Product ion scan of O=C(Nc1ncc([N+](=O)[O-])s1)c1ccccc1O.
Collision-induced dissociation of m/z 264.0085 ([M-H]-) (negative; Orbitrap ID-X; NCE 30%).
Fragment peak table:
45.9930 16
57.9752 14
84.0199 3
96.9861 23
113.9888 72
133.0289 12
143.9867 99
146.0241 11
189.9961 100
217.0069 85
234.0097 4
264.0076 5
